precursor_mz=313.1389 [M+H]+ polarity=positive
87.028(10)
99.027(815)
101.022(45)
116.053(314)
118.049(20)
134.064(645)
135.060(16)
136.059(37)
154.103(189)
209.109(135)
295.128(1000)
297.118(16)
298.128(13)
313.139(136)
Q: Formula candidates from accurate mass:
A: C9H21ClN6O4 (+1.1 ppm), C13H26FO3PS (-2.6 ppm), C15H21FN2O2S (+2.7 ppm), C12H25O7P (-6.9 ppm), C12H25FN2O2S2 (-8.1 ppm); 39 CHNOPSFCl formulas within 10 ppm
Q: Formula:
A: C15H21FN2O2S
Q: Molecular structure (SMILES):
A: O=C(NCCCc1cccc(F)c1)NCC1(O)CCSC1
Q: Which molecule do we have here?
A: 1-[3-(3-fluorophenyl)propyl]-3-[(3-hydroxythiolan-3-yl)methyl]urea
Q: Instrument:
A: Bruker timsTOF Pro 2
Q: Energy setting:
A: 20 eV
Q: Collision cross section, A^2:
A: 168.4
